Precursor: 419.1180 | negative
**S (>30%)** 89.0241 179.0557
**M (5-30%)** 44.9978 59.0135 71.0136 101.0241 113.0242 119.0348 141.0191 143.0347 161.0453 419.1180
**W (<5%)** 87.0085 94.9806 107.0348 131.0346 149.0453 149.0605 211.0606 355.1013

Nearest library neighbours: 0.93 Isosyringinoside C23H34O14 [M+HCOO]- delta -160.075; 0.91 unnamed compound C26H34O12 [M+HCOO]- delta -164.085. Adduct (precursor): [M+HCOO]-. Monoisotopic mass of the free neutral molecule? 374.1213. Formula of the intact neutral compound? C16H22O10. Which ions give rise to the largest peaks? 179.0557 C6H11O6-, 161.0453 C6H9O5-, 141.0191 C6H5O4-, 119.0348 C4H7O4-, 89.0241 C3H5O3-. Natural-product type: Terpenoids > Monoterpenoids. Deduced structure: C=CC1C(OC2OC(CO)C(O)C(O)C2O)OC=C2C(=O)OCCC21O. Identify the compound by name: Swertiamarin. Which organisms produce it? Swertia japonica, Gentiana lutea, Centaurium erythraea and 34 more. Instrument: Orbitrap ID-X. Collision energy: NCE 15.
